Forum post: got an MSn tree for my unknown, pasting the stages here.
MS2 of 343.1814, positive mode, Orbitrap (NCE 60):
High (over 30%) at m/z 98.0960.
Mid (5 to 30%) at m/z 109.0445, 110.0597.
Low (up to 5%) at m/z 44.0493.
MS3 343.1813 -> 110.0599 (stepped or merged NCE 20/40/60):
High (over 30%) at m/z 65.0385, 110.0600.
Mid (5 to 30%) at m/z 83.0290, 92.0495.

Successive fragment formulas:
C20H24FN2O2+ -(C14H16FNO)-> C6H8NO+
Note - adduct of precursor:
[M+H]+
Molecular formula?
C20H23FN2O2
Assigned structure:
Cc1cccnc1OCC1CCN(C(=O)Cc2ccc(F)cc2)CC1
